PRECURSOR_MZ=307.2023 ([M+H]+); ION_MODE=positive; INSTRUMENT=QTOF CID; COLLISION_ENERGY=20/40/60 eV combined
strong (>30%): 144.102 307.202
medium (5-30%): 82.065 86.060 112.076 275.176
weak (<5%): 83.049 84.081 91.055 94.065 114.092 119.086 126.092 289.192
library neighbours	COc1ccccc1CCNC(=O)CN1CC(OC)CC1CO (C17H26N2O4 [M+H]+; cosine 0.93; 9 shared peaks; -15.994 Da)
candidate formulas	C10H26N8OS (0.0 ppm), C17H26N2O3 (+2.2 ppm), C12H27ClN6O (+5.0 ppm), C11H27N6O2P (+5.6 ppm), C10H23FN8O2 (+7.3 ppm); 14 CHNOPSFCl formulas within 10 ppm
formula	C17H26N2O3
fragments	275.176 C16H23N2O2+, 144.102 C7H14NO2+, 119.086 C9H11+, 112.076 C6H10NO+, 94.065 C6H8N+, 86.060 C4H8NO+, 84.081 C5H10N+, 82.065 C5H8N+
smiles	COC1CC(CO)N(CC(=O)NCCc2ccccc2C)C1
